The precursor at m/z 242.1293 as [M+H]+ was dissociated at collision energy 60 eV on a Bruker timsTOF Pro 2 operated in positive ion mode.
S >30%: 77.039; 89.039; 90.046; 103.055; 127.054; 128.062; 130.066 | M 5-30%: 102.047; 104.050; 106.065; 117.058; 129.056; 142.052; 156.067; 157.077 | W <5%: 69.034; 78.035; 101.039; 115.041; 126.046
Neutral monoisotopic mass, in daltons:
241.1215
What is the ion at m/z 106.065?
C7H8N+
Which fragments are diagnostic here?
77.039 = phenyl
Composition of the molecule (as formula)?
C14H15N3O
Structure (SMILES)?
O=C(NCc1ccc(-n2cccn2)cc1)C1CC1
